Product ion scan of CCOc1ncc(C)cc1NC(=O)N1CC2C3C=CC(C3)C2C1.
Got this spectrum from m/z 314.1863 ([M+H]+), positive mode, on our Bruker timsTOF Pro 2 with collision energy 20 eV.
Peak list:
s, above 30% of base peak | 136.113 / 179.082 / 314.187
m, 5-30% | 151.051 / 248.140
w, below 5% | 162.093 / 268.145 / 286.154
Collision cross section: 181.2
